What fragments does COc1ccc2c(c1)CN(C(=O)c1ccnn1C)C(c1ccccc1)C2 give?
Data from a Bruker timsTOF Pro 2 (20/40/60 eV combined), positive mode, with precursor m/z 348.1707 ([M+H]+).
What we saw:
348.172 100
115.055 28
223.112 19
109.040 14
145.065 13
208.089 10
91.055 7
165.070 7
191.086 6
214.098 6
192.093 5
132.045 5
121.065 4
83.061 4
207.081 3
179.085 2
CCS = 185.3
